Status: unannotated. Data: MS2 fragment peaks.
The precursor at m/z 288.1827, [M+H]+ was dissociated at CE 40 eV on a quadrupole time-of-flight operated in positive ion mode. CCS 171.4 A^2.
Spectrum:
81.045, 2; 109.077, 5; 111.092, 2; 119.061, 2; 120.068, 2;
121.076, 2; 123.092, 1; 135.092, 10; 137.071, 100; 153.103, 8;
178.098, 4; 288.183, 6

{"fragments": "137.071 C7H9N2O+; 135.092 C8H11N2+; 109.077 C6H9N2+", "formula": "C15H21N5O", "rdbe": "8", "smiles": "CCc1nn(C)cc1C(=O)NCC1CCc2nccn2C1", "name": "3-ethyl-N-({5H,6H,7H,8H-imidazo[1,2-a]pyridin-6-yl}methyl)-1-methyl-1H-pyrazole-4-carboxamide"}
